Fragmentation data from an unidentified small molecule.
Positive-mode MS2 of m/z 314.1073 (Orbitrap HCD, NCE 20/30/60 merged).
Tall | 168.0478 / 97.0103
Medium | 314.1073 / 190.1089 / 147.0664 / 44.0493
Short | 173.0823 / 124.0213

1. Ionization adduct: [M+H]+
2. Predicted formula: C15H15N5OS
3. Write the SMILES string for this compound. O=C(Cc1ccsc1)NCCn1ccc(-c2cnccn2)n1
